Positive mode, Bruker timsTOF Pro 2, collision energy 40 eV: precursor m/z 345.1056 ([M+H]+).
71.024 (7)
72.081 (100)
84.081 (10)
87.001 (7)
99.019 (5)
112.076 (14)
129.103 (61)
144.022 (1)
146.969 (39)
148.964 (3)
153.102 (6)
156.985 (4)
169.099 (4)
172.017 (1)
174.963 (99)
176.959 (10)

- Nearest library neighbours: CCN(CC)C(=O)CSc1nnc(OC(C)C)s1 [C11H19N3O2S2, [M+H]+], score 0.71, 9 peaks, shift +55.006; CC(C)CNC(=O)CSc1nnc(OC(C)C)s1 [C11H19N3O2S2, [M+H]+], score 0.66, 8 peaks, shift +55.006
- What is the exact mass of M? 344.0977
- Which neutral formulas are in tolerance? C12H20Cl2F2N4O (+0.3 ppm), C15H21ClF4S (-1.6 ppm), C13H20N4O3S2 (+1.9 ppm), C11H19F6O3P (+2.1 ppm), C13H20F4N2S2 (-6.0 ppm); 94 CHNOPSFCl formulas within 10 ppm
- Which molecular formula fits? C13H20N4O3S2
- Structural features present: amide, thioether, pyrrolidine
- SMILES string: CC(C)Oc1nnc(SCC(=O)NCC(=O)N2CCCC2)s1
